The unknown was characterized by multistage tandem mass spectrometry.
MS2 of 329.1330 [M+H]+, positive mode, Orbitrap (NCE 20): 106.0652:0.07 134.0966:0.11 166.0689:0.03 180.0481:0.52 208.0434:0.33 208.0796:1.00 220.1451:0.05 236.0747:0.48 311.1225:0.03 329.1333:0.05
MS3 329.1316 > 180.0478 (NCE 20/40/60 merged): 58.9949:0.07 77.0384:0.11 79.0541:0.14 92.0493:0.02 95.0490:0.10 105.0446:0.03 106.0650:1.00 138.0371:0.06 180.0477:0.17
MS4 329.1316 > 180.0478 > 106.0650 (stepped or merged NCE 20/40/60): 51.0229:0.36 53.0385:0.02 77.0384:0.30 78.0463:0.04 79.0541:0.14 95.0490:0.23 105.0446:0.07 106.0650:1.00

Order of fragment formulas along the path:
C18H21N2O2S+ -(C9H11NO)-> C9H10NOS+ -(C2H2OS)-> C7H8N+
Formula	C18H20N2O2S
Smiles	Cc1ccc(NC(=O)CSCC(=O)Nc2ccccc2)c(C)c1
